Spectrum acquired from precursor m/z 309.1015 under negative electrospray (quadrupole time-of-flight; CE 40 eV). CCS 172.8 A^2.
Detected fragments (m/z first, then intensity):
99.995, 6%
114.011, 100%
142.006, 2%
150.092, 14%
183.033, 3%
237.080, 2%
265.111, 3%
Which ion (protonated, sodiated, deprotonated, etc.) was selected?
[M-H]-
MolecularFormula:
C15H19ClN2O3
Structure, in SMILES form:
Cn1cc(Cl)cc1C(=O)N1C(C(=O)O)CC2CCCCC21
